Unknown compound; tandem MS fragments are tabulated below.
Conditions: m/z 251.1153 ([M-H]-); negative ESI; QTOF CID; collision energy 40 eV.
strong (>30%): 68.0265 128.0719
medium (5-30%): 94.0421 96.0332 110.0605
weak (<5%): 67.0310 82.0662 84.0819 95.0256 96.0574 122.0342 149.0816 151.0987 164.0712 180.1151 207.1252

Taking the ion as [M-H]-, the neutral mass is 251.1153 + 1.0073 = 252.1226 Da.
How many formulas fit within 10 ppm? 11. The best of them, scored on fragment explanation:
C11H16N4O3 +1.3 ppm, 100%
C8H17FN4O4 -3.2 ppm, 96%
C9H21N2O4P -5.2 ppm, 98%
Fragment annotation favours C11H16N4O3, with a +1.3 ppm error and RDBE of 6.
Interpretation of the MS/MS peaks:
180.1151 C9H14N3O-, loss of C2HNO2
151.0987 C7H11N4-, loss of C4H4O3
128.0719 C6H10NO2-, loss of C5H5N3O
110.0605 C6H8NO-, loss of C5H7N3O2
94.0421 C4H4N3-, loss of C7H11NO3
84.0819 C5H10N-, loss of C6H5N3O3
68.0265 C2H2N3-, loss of C9H13NO3
Explained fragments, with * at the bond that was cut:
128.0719 *N1CCCCC1C(=O)O
94.0421 *C(C)n1cncn1
84.0819 *C1CCCCN1*
68.0265 *n1cncn1
Best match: CC(C(=O)N1CCCCC1C(=O)O)n1cncn1 [C11H16N4O3]
Isomers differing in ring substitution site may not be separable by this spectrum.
